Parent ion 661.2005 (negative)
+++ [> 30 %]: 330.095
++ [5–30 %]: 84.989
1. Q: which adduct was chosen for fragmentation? [2M-H]-
2. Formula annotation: C15H16F3NO4
3. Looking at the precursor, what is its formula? C30H31F6N2O8-
4. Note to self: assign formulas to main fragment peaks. 84.989 CF3O-
5. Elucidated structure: CC(C(=O)O)N(C)C(=O)C1CC1c1ccccc1OC(F)(F)F
6. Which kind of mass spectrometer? Bruker timsTOF Pro 2
7. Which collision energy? 20/40/60 eV combined
8. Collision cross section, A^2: 234.5
